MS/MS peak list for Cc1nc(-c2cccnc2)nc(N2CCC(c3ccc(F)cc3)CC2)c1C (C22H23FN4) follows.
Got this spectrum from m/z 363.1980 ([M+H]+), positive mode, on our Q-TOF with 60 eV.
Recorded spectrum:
68.050 | 27 C4H6N+
82.065 | 27 C5H8N+
109.045 | 85 C7H6F+
115.055 | 24 C9H7+
121.045 | 43 C8H6F+
135.061 | 35 C9H8F+
147.061 | 24 C10H8F+
184.087 | 26 C11H10N3+
186.103 | 49 C11H12N3+
200.109 | 27
213.114 | 100 C12H13N4+
363.198 | 23 C22H24FN4+
